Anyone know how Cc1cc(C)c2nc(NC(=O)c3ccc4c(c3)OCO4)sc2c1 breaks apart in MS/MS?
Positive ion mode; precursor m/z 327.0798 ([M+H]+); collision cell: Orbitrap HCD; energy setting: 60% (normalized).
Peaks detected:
5–30 % | 65.038 / 121.028 / 139.039
> 30 % | 149.023
